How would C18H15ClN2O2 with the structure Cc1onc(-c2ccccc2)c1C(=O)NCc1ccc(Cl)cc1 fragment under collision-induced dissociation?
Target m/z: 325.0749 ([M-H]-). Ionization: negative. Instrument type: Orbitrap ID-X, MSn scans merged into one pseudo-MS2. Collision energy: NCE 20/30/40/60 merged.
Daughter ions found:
strong (>30%): 82.029 [C4H4NO-] 158.060 [C10H8NO-] 325.074 [C18H14ClN2O2-]
medium (5-30%): 52.019 [C3H2N-] 55.018 103.055 115.042 [C8H5N-] 116.050 [C8H6N-] 131.050 135.995 138.011 [C7H5ClN-] 166.006 [C8H5ClNO-]
